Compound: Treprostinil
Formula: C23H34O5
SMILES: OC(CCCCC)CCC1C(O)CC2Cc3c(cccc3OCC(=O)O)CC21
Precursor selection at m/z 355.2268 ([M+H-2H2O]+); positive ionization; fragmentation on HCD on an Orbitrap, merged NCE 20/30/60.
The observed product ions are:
mz,intensity
55.0541,43
67.0541,95
81.0698,88
95.0854,100
109.1010,54
145.0649,98
151.1479,41
157.0650,61
191.0702,51
197.0962,48
203.0707,88
215.0709,63
217.0867,46
243.1026,63
355.2295,52
